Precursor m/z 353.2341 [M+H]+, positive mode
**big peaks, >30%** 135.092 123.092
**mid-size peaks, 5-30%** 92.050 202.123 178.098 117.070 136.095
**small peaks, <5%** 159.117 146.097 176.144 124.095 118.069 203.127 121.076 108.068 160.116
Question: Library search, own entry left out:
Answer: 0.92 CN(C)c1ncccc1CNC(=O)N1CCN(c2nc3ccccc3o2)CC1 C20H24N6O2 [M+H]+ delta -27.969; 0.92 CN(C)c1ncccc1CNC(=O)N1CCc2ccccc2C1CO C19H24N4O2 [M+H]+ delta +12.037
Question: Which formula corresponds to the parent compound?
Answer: C21H28N4O
Question: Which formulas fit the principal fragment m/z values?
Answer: 135.092 C8H11N2+, 123.092 C7H11N2+, 92.050 C6H6N+
Question: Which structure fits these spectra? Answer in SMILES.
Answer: CN(C)c1ncccc1CNC(=O)N1CCc2ccccc2C(C)(C)C1
Question: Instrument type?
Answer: Bruker timsTOF Pro 2
Question: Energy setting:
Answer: 40 eV
Question: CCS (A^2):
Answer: 186.7
